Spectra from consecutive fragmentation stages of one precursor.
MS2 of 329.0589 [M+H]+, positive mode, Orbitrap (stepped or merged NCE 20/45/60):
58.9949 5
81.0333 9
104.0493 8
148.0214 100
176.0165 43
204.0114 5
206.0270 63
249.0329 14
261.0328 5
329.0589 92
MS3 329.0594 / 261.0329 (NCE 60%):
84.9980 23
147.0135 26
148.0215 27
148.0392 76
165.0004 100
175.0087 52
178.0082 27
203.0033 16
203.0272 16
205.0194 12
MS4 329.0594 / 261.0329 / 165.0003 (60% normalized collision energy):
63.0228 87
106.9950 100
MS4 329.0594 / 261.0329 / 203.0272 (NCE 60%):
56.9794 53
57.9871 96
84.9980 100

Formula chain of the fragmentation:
C16H13N2O4S+, minus C4H4O gives C12H9N2O3S+, minus C2H2O2 gives C10H7N2OS+
formula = C16H12N2O4S
smiles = O=C(NCc1ccoc1)c1cnc(-c2ccc3c(c2)OCO3)s1
